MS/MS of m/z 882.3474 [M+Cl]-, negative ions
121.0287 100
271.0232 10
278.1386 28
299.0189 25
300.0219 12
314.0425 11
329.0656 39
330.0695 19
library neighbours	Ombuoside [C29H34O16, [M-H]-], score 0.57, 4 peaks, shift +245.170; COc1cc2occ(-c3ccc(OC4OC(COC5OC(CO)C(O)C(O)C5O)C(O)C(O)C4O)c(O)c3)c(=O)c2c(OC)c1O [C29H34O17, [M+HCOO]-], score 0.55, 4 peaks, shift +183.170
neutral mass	847.3779
formula	C46H57NO14
fragments	278.1386 C15H20NO4-
class	Lipids and lipid-like molecules > Prenol lipids
groups	ester, amide, ketone, alcohol, benzene ring
name	Taxol C
smiles	CCCCCC(=O)NC(c1ccccc1)C(O)C(=O)OC1CC2(O)C(OC(=O)c3ccccc3)C3C4(OC(C)=O)COC4CC(O)C3(C)C(=O)C(OC(C)=O)C(=C1C)C2(C)C
instrument	Orbitrap ID-X
collision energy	NCE 20/30/60 merged
